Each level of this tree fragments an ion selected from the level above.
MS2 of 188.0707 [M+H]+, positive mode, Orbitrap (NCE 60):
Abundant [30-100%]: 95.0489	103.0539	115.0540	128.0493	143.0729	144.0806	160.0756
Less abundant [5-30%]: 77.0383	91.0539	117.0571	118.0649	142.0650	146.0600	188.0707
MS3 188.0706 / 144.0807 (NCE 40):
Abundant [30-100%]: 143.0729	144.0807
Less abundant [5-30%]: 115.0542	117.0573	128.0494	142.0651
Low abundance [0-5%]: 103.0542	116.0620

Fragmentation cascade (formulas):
C11H10NO2+, minus CO2 gives C10H10N+
1. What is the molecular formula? C11H9NO2
2. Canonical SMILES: Cc1cc(C(=O)O)c2ccccc2n1
